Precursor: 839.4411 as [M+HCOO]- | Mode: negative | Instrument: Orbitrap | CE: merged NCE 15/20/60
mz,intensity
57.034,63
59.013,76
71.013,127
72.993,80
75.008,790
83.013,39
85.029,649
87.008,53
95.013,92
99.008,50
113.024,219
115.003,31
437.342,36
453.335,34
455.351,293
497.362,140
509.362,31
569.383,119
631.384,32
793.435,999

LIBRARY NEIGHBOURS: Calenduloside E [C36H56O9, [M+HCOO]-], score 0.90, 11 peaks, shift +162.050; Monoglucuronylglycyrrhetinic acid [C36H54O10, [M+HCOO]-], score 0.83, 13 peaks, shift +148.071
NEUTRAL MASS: 794.4453
FORMULA: C42H66O14
PRECURSOR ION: C43H67O16-
NEUTRAL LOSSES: CH2O2 (formic acid from the adduct) to 793.435
RDBE: 10
CLASS: Lipids and lipid-like molecules > Prenol lipids > Terpene glycosides
NP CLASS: Terpenoids > Triterpenoids > Oleanane triterpenoids
SMILES: CC1(C)CCC2(C(=O)OC3OC(CO)C(O)C(O)C3O)CCC3(C)C(=CCC4C5(C)CCC(OC6OC(C(=O)O)C(O)C(O)C6O)C(C)(C)C5CCC43C)C2C1
NAME: Wedelin
